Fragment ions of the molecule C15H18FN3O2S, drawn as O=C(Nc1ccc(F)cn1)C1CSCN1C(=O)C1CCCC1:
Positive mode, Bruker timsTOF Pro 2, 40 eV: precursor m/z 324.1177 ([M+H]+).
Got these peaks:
strong (>30%): 69.070 88.022 97.065
medium (5-30%): 113.052 125.052
weak (<5%): 165.046 166.086 191.098 194.071 199.034
